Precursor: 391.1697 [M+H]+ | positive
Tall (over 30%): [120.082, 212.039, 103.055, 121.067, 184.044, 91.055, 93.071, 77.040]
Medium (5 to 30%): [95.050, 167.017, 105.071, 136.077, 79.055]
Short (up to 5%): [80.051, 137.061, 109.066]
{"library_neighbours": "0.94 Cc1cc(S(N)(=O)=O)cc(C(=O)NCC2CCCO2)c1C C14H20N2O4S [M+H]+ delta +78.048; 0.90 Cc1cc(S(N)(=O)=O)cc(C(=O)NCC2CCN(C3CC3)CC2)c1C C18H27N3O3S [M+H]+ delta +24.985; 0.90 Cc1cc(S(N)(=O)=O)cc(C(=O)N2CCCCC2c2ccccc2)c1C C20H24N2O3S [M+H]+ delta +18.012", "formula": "C20H26N2O4S", "fragments": "212.039 C9H10NO3S+; 120.082 C8H10N+; 103.055 C8H7+", "diagnostic_ions": "77.040 = phenyl", "rdbe": "9", "groups": "amide, sulfonamide, benzene ring, furan", "smiles": "C1CCCC(c2ccc(C)o2)N(C(=O)c2cc(S(N)(=O)=O)cc(C)c2C)C1", "instrument": "Bruker timsTOF Pro 2", "collision_energy": "60 eV", "ccs": "192.6"}
